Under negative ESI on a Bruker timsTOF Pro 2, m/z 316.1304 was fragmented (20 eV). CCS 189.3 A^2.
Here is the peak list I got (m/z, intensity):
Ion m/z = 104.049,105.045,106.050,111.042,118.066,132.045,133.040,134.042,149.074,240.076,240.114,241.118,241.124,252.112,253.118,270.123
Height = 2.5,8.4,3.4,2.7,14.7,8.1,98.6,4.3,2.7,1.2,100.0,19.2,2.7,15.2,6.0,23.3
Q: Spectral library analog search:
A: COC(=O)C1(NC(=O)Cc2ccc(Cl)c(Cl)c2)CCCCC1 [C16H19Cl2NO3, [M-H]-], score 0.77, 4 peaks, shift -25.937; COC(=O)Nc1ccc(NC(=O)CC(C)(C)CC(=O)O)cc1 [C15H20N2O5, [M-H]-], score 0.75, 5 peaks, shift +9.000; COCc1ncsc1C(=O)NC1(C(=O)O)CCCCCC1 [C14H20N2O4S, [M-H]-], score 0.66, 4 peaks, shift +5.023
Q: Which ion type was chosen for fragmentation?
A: [M+HCOO]-
Q: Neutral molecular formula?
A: C15H17N3O2
Q: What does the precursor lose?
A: CH2O2 (formic acid from the adduct) to 270.123
Q: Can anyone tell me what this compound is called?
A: 1-[(1S)-2-hydroxy-1-phenylethyl]-3-[(pyridin-4-yl)methyl]urea
Q: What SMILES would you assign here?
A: O=C(NCc1ccncc1)NC(CO)c1ccccc1
